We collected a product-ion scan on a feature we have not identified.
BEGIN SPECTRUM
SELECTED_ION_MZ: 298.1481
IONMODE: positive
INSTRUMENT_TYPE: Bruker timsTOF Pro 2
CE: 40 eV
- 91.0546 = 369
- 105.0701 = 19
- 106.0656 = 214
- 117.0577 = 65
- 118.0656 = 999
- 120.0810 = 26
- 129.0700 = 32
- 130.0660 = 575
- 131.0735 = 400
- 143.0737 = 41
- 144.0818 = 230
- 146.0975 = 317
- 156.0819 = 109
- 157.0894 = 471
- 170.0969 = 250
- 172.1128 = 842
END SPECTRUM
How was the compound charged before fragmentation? [M+H]+. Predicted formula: C15H23NO3S. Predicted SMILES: CCOC1CC(CNc2ccccc2CS(C)(=O)=O)C1.
